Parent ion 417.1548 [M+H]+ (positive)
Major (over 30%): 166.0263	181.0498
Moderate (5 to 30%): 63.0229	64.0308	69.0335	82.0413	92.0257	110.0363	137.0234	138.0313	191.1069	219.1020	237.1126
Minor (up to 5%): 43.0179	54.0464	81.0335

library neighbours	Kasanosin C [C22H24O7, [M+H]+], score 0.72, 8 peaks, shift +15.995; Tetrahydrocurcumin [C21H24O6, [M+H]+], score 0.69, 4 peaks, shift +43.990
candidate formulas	C14H26ClFN4O7 (+0.3 ppm), C22H24O8 (+1.0 ppm), C16H25F4N2O4P (-3.1 ppm), C19H16N10O2 (+4.2 ppm); 89 CHNOPSFCl formulas within 5 ppm
formula	C22H24O8
fragments	237.1126 C13H17O4+, 219.1020 C13H15O3+, 191.1069 C12H15O2+, 181.0498 C9H9O4+, 166.0263 C8H6O4+, 138.0313 C7H6O3+, 110.0363 C6H6O2+, 82.0413 C5H6O+
smiles	CC=CC1=CC2=C(CO1)C(=O)C(C)(O)C(OC(=O)c1c(O)cc(OC)c(O)c1C)C2
instrument	Orbitrap ID-X, MSn scans merged into one pseudo-MS2
collision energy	NCE 15/20/40/60 merged
